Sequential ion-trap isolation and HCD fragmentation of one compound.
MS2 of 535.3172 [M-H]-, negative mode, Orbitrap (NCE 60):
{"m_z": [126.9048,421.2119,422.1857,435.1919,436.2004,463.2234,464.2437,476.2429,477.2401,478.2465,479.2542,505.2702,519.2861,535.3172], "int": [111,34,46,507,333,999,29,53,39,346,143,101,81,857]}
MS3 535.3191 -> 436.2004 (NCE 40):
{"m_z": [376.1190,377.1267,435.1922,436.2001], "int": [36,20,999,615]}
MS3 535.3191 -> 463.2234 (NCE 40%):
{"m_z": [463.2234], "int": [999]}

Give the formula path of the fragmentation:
C33H39N6O- -(C5H12)-> C28H27N6O-
Empirical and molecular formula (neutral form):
C33H40N6O
SMILES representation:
CN1CCN(c2ccc3nc(-c4ccc5nc(-c6cc(C(C)(C)C)c(O)c(C(C)(C)C)c6)[nH]c5c4)[nH]c3c2)CC1
